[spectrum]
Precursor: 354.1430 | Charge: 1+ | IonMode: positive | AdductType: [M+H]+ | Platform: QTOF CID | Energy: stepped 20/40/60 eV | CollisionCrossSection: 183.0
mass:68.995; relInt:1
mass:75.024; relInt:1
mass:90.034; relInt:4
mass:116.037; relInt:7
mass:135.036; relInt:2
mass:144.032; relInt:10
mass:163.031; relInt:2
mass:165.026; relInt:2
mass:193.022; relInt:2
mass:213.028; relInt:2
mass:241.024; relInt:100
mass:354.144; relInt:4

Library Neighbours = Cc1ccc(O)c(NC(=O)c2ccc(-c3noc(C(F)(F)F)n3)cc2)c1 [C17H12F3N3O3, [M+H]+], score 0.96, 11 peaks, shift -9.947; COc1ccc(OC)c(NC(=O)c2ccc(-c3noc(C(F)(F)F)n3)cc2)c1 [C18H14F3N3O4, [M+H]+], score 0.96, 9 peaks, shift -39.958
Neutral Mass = 353.1351
Candidate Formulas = C18H22F2NO2P (+0.3 ppm), C13H28N3O2PS2 (-0.9 ppm), C14H19F4N3O3 (-1.5 ppm), C17H18F3N3O2 (+1.7 ppm), C13H23NO10 (+10.0 ppm); 70 CHNOPSFCl formulas within 10 ppm
Formula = C17H18F3N3O2
Smiles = CC(C)CN(C(=O)c1ccc(-c2noc(C(F)(F)F)n2)cc1)C1CC1
